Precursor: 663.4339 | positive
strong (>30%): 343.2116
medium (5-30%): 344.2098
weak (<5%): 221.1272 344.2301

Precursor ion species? [2M+Na]+. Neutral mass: 320.2212. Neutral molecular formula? C17H28N4O2. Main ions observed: 343.2116 C17H28N4NaO2+; 221.1272 C10H18N2NaO2+. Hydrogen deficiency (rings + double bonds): 6. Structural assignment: Cc1c(C(C)NC(=O)CNC(=O)CC2CCCCC2)cnn1C. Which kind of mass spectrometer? Bruker timsTOF Pro 2. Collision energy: 40 eV. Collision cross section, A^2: 262.7.
